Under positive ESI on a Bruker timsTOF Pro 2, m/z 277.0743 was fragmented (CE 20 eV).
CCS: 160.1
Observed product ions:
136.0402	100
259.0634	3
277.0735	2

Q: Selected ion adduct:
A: [M+H]+
Q: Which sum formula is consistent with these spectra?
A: C14H13ClN2O2
Q: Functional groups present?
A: amide; benzene ring; pyridine; aryl chloride
Q: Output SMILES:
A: Cc1ccc(C(=O)Nc2cccc(C)c2Cl)c(=O)[nH]1
